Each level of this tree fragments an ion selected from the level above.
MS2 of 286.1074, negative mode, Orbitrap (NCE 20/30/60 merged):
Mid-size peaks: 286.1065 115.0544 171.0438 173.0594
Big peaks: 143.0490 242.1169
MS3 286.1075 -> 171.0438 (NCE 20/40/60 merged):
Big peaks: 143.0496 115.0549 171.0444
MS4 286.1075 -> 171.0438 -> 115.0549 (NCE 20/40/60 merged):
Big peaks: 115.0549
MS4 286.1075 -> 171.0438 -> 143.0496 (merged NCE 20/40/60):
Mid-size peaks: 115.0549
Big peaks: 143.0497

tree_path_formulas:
C16H16NO4- -(C5H9NO2)-> C11H7O2- -(C2O2)-> C9H7-
C16H16NO4- -(C5H9NO2)-> C11H7O2- -(CO)-> C10H7O-
Q: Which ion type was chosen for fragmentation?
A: [M-H]-
Q: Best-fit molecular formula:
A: C16H17NO4
Q: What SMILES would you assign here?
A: CC(C)C(NC(=O)c1cc2ccccc2cc1O)C(=O)O
